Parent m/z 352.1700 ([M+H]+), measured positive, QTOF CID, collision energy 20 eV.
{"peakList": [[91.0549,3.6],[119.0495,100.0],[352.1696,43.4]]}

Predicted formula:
C17H25N3O3S
What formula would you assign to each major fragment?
119.0495 C8H7O+, 91.0549 C7H7+
Report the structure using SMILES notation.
Cc1ccc(C(=O)N2CCN(S(=O)(=O)N3CCCCC3)CC2)cc1
